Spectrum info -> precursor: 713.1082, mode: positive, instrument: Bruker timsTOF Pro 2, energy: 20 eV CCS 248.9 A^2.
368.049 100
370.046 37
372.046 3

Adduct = [2M+Na]+
Formula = C18H16ClNO2S
Precursor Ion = C36H32Cl2N2NaO4S2+
